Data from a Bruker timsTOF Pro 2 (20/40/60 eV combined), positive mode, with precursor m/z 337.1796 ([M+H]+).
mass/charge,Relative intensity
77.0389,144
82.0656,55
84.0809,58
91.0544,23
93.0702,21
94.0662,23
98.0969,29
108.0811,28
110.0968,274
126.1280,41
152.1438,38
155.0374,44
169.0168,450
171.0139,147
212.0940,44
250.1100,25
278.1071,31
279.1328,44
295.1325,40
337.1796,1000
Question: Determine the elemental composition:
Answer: C17H25ClN4O
Question: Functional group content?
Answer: amide, tertiary amine, pyrrolidine, pyrazole, aryl chloride
Question: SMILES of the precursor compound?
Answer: CC(C)N1C2CCC1CN(C(=O)c1[nH]nc(C3CC3)c1Cl)CC2
Question: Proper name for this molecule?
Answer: 3-(4-chloro-3-cyclopropyl-1H-pyrazole-5-carbonyl)-9-(propan-2-yl)-3,9-diazabicyclo[4.2.1]nonane
